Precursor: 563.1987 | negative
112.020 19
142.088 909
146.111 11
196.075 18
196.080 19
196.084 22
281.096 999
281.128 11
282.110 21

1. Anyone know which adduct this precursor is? [2M-H]-
2. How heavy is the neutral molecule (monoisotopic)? 282.1038
3. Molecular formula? C13H18N2O3S
4. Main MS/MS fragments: 281.096 C13H17N2O3S-; 142.088 C7H12NO2-
5. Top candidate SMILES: Cc1nc(CC(=O)N2CCC(C(=O)O)CC2C)cs1
6. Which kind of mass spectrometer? Bruker timsTOF Pro 2
7. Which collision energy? stepped 20/40/60 eV
8. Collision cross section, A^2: 234.6
